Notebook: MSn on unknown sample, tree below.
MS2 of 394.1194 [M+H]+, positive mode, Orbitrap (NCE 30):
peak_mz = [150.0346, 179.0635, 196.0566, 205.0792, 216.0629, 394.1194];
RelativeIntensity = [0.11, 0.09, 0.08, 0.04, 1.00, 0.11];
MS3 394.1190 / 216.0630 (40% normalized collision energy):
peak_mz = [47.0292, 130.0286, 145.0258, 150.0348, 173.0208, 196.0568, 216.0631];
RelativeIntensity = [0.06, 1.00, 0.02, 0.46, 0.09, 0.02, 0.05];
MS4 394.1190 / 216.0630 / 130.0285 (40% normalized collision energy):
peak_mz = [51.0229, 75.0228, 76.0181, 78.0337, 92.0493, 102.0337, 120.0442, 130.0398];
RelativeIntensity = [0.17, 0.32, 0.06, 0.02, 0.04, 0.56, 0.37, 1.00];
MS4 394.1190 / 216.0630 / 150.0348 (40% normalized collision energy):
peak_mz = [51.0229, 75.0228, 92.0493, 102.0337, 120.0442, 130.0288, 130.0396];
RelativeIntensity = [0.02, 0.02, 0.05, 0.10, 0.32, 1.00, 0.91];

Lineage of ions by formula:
C19H19F3N3OS+, minus C9H10N2S gives C10H9F3NO+, minus C2H5F3 gives C8H4NO+
C19H19F3N3OS+, minus C9H10N2S gives C10H9F3NO+, minus C2H4F2 gives C8H5FNO+
What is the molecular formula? C19H18F3N3OS. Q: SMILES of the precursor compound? c1(C)c(-c2cccs2)c(C)nn1CCNC(=O)c1ccccc1C(F)(F)F.
